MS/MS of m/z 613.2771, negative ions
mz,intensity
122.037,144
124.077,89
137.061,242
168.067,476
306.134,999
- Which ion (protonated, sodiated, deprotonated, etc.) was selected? [2M-H]-
- Give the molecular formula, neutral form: C16H21NO5
- formula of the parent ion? C32H41N2O10-
- Structure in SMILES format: OC(=O)C1CCN(C(=O)CCOc2ccc(C)cc2OC)C1
- Instrument: Bruker timsTOF Pro 2
- Collision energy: stepped 20/40/60 eV
- CCS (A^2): 240.5
